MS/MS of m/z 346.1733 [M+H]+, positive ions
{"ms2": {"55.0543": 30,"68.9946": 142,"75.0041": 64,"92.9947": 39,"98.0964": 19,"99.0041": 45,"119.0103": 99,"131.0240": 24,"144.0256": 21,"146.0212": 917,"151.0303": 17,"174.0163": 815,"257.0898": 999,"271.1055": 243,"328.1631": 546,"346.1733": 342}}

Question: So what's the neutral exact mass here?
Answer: 345.1664
Question: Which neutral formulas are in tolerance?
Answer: C16H22F3N3O2 (-1.1 ppm), C12H28ClN3O6 (-1.9 ppm), C12H29FN3O3PS (+2.6 ppm), C18H26ClF2NO (-3.1 ppm); 21 CHNOPSFCl formulas within 5 ppm
Question: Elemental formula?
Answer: C16H22F3N3O2
Question: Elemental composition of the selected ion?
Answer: C16H23F3N3O2+
Question: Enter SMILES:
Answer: CC1CN(C(=O)c2ccncc2C(F)(F)F)CCN1CC(C)(C)O
Question: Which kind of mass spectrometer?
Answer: Orbitrap ID-X, MSn scans merged into one pseudo-MS2
Question: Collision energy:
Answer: stepped or merged NCE 20/30/40/60
